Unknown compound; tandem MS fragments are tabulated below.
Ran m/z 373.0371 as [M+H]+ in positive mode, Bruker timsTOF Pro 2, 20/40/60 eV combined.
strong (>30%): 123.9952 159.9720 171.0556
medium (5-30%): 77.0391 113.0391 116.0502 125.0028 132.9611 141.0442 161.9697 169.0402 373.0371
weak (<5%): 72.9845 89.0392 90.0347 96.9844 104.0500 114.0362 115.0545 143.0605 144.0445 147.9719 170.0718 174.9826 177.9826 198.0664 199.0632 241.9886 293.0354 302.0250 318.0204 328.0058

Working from [M+H]+: M = 373.0371 - 1.0073 = 372.0298 Da.
Searched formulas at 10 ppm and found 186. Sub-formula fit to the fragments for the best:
C11H7ClF2N8O3 +0.1 ppm, 99%
C10H7F2N8O4P +0.6 ppm, 98%
C12H11ClFN6O3P -1.2 ppm, 98%
C16H10Cl2N6O +1.4 ppm, 97%
C14H8F4N4O2S -1.6 ppm, 97%
Same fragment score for C16H10Cl2N6O and C11H7ClF2N8O3; reported formula C16H10Cl2N6O (error +1.4 ppm, RDBE 14).
Subformula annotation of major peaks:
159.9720 C6H4Cl2N+, loss of C10H7N5O
123.9952 C6H3ClN+, loss of C10H8ClN5O
77.0391 C6H5+, loss of C10H6Cl2N6O; phenyl
Candidate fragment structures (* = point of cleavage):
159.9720 *Cc1ncc(Cl)cc1Cl
77.0391 *c1ccccc1
Hence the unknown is O=c1c2cnn(-c3ccccc3)c2nnn1Cc1ncc(Cl)cc1Cl, corresponding to C16H10Cl2N6O.
